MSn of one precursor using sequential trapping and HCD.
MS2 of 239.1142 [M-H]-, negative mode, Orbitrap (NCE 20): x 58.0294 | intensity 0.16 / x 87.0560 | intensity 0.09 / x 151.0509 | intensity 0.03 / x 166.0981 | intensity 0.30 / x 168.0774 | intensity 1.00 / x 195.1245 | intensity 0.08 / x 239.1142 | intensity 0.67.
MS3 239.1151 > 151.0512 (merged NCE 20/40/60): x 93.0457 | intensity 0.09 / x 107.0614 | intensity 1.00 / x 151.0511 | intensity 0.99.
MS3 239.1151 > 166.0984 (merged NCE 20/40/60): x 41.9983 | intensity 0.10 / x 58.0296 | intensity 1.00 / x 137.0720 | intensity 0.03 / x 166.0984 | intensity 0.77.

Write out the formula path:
C10H15N4O3- -(C3H8N2O)-> C7H7N2O2-
C10H15N4O3- -(C2H3NO2)-> C8H12N3O-
Question: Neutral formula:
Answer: C10H16N4O3
Question: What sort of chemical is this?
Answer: Peptidomimetics / Hybrid peptides
Question: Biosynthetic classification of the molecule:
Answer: Amino acids and Peptides; Small peptides
Question: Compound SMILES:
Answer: Cn1cncc1CC(NC(=O)CCN)C(=O)O
Question: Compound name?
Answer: Anserine
Question: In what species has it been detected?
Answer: Pyropia yezoensis, Caenorhabditis elegans
